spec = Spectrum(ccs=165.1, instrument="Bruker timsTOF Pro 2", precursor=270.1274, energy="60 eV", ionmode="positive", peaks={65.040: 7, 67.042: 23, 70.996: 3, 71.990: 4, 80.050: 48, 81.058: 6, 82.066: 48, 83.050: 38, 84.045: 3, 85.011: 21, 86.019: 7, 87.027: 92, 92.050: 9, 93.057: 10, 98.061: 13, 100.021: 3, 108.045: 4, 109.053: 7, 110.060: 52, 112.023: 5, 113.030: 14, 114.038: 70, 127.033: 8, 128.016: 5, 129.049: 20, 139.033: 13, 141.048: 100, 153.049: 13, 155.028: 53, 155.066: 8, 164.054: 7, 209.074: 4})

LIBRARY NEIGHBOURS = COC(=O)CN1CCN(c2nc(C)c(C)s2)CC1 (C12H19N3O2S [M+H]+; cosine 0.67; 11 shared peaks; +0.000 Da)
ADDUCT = [M+H]+
CANDIDATE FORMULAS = C10H13F2N7 (+0.3 ppm), C12H19N3O2S (+1.2 ppm), C10H21FNO4P (+3.3 ppm), C7H14F3N7O (-4.0 ppm), C14H17F2NO2 (-9.7 ppm); 19 CHNOPSFCl formulas within 10 ppm
FORMULA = C12H19N3O2S
GROUPS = amide; methoxy; secondary amine; piperidine; thiazole
SMILES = c1(NC(=O)C2(OC)CCNCC2)nc(C)c(C)s1
NAME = N-(4,5-dimethyl-1,3-thiazol-2-yl)-4-methoxypiperidine-4-carboxamide
